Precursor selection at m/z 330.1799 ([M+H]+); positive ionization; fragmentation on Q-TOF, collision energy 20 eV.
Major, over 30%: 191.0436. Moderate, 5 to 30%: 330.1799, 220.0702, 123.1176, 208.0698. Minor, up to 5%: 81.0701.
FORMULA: C16H22F3N3O
GROUPS: amide, pyrazole, trifluoromethyl
SMILES: Cc1nn(CC(F)(F)F)cc1C(=O)N1CC2(CCC2)C1C(C)C
